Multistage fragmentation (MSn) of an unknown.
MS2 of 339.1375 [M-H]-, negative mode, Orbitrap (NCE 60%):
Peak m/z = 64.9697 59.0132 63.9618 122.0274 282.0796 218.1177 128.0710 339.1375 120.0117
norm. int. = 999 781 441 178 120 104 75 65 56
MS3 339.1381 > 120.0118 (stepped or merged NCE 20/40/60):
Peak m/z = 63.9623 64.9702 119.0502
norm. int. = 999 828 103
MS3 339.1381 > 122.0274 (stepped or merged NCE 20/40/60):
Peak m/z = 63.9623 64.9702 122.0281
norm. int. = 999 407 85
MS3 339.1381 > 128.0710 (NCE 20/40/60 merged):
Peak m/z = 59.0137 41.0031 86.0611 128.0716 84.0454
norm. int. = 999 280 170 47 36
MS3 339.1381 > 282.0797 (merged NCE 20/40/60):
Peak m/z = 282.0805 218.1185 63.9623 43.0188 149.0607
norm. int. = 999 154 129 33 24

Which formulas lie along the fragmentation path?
C16H23N2O4S- -(C13H17NO2)-> C3H6NO2S-
C16H23N2O4S- -(C13H15NO2)-> C3H8NO2S-
C16H23N2O4S- -(C10H13NO2S)-> C6H10NO2-
C16H23N2O4S- -(C3H7N)-> C13H16NO4S-
FORMULA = C16H24N2O4S
SMILES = CCCNS(=O)(=O)c1ccc(CCC(=O)N2CCOCC2)cc1
